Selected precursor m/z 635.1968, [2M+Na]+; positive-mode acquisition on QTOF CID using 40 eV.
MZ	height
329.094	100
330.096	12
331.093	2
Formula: C15H18N2O3S
